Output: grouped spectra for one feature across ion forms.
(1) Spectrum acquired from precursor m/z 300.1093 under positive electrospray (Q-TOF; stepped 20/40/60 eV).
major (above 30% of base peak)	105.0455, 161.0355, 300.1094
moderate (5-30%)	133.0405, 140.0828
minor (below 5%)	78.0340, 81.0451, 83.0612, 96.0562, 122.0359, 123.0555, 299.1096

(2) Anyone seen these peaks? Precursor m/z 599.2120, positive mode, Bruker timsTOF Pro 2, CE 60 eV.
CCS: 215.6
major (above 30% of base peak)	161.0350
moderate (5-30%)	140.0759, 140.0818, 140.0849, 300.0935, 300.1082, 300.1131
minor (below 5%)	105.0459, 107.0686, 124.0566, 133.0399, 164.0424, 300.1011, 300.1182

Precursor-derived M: 299.1020 from 300.1093 as [M+H]+, 299.1024 from 599.2120 as [2M+H]+.
formula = C14H13N5O3
fragments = from the [M+H]+ precursor, 140.0828 C6H10N3O+; 133.0405 C7H5N2O+; 105.0455 C6H5N2+; 78.0340 C5H4N+
smiles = O=C1CCC(c2noc(-c3cccc4[nH]c(=O)[nH]c34)n2)CN1
